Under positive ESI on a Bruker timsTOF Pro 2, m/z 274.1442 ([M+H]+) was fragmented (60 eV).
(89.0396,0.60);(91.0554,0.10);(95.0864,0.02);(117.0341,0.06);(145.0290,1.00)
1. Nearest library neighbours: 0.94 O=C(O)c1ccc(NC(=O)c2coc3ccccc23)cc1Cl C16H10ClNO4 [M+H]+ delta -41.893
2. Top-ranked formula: C16H19NO3
3. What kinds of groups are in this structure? amide; benzene ring; furan
4. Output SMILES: CC1(C)CC(NC(=O)c2coc3ccccc23)CCO1
